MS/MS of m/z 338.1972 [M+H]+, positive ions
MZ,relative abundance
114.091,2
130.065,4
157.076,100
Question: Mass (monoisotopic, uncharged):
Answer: 337.1903
Question: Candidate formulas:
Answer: C15H28FNO6 (-0.4 ppm), C19H23N5O (-1.0 ppm), C18H27NO5 (+3.0 ppm), C16H32FNOS2 (-3.0 ppm), C16H29F2NO2S (+3.6 ppm); 11 CHNOPSFCl formulas within 5 ppm
Question: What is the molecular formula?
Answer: C19H23N5O
Question: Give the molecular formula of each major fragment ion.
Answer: 157.076 C10H9N2+, 130.065 C9H8N+
Question: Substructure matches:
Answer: alcohol; secondary amine; benzene ring; pyrazole
Question: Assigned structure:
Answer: OC1CC(Cn2cccn2)CC1NCc1ccnn1-c1ccccc1
Question: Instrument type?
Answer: Orbitrap ID-X
Question: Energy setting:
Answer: NCE 30
